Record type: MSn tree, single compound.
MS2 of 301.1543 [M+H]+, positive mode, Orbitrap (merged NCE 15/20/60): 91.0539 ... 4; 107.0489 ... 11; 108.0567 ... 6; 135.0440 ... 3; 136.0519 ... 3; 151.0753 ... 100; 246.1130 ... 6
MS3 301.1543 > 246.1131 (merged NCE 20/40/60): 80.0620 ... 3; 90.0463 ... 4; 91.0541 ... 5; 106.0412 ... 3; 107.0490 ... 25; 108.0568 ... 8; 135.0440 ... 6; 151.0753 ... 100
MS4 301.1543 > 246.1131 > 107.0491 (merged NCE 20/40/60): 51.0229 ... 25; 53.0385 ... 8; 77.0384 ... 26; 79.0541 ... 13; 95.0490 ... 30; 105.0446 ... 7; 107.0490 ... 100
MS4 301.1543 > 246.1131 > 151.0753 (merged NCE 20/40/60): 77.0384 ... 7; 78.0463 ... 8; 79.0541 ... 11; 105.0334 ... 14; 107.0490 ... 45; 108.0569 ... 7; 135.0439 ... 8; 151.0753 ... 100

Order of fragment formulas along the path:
C17H21N2O3+ -(C3H5N)-> C14H16NO3+ -(C7H9NO2)-> C7H7O+
C17H21N2O3+ -(C3H5N)-> C14H16NO3+ -(C5H5NO)-> C9H11O2+
1. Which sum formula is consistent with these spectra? C17H20N2O3
2. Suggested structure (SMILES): COc1ccc(CN2CC(Oc3ccncc3)C2)cc1OC
